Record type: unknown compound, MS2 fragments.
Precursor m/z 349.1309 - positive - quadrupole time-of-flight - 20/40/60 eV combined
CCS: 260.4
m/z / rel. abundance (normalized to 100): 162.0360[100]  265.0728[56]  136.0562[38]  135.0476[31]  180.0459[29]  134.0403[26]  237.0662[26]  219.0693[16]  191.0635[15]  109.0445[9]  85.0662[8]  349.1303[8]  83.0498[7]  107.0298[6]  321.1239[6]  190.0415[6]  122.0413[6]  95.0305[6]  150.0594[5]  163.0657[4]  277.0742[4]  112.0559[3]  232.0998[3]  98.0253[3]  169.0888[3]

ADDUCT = [M+H]+
FRAGMENTS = 265.0728 C11H10FN4O3+; 219.0693 C10H8FN4O+; 109.0445 C7H6F+; 85.0662 C5H9O+; 83.0498 C5H7O+
FORMULA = C16H17FN4O4
RDBE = 10
GROUPS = carboxylic acid; amide; benzene ring; aryl fluoride
SMILES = O=C(O)CN(C(=O)c1cn(-c2ccc(F)cc2)nn1)C1CCOCC1
NAME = 2-{1-[1-(4-fluorophenyl)-1H-1,2,3-triazol-4-yl]-N-(oxan-4-yl)formamido}acetic acid
